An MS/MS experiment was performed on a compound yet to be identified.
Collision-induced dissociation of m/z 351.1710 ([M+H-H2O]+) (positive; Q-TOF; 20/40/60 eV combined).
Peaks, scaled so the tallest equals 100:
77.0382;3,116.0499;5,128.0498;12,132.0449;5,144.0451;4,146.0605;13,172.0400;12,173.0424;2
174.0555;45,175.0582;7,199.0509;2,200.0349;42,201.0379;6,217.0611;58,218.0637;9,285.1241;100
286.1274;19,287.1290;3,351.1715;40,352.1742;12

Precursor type [M+H-H2O]+; M(neutral) = 351.1710 + 17.0033 = 368.1743 Da.
Candidates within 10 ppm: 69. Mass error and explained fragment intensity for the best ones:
C16H27F3N2O2S -0.7 ppm, 56%
C21H24N2O4 +1.8 ppm, 83%
C19H26F2N2OS +2.4 ppm, 62%
C16H25ClN6O2 +4.2 ppm, 55%
C15H25N6O3P +4.7 ppm, 55%
m/z 174.0555 cannot arise from C19H26F2N2OS, but from C21H24N2O4 it is readily C10H8NO2+.
Highest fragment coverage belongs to C21H24N2O4, which deviates by +1.8 ppm and has RDBE 11.
Fragment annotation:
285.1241 C16H17N2O3+, loss of C5H6
217.0611 C11H9N2O3+, loss of C10H14
200.0349 C11H6NO3+, loss of C10H17N
174.0555 C10H8NO2+, loss of C11H15NO
146.0605 C9H8NO+, loss of C12H15NO2
In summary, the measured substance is O=C(NC1CCCC1)c1ccc(NC(=O)C2C3C=CC(C3)C2C(=O)O)cc1, of composition C21H24N2O4.
